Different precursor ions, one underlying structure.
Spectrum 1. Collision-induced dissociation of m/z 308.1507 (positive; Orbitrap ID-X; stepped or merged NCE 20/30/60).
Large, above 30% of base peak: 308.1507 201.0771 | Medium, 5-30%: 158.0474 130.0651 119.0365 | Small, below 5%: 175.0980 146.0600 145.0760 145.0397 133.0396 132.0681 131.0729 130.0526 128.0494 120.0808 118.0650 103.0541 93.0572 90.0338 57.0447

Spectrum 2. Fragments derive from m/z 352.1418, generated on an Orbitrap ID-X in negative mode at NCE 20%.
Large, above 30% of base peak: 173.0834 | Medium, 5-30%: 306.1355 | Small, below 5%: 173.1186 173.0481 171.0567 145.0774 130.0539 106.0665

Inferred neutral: 307.1434 from 308.1507 as [M+H]+, 307.1436 from 352.1418 as [M+HCOO]-
FORMULA	C17H17N5O
FRAGMENTS	from the [M+HCOO]- precursor, 306.1355 C17H16N5O-, 173.0834 C9H9N4-
SMILES	c1c(C)nnn1-c1ccc(NC(=O)Nc2ccccc2C)cc1
NAME	DDX3-IN-1
